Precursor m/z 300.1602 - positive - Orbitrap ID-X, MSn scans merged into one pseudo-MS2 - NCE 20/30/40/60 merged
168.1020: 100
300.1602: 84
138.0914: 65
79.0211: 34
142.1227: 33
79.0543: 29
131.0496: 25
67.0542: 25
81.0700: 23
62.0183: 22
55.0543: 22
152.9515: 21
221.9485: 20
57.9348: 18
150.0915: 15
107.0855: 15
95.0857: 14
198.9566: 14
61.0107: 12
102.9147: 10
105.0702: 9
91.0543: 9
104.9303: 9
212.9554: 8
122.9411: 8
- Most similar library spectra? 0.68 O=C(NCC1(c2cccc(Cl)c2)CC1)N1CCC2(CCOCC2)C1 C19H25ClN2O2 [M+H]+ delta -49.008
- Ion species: [M+H-H2O]+
- Chemical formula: C18H23NO4
- Assigned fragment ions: 168.1020 C9H14NO2+, 142.1227 C8H16NO+, 138.0914 C8H12NO+, 131.0496 C9H7O+, 79.0543 C6H7+
- Any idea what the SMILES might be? O=C(O)C(CC(=O)N1CCC2(CCOCC2)C1)c1ccccc1
